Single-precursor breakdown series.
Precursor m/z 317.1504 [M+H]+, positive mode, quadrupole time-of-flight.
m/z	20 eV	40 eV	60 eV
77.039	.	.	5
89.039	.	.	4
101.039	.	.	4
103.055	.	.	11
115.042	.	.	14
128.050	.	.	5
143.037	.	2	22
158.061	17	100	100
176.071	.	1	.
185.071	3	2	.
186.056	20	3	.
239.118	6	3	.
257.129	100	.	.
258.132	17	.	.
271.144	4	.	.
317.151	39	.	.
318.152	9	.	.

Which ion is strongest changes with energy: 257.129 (C15H17N2O2+) at the low end, 158.061 (C10H8NO+) at the high end.
Formula	C17H20N2O4
Name	methyl 2-[(6-methoxyquinolin-2-yl)formamido]-3-methylbutanoate
Smiles	COC(=O)C(NC(=O)c1ccc2cc(OC)ccc2n1)C(C)C
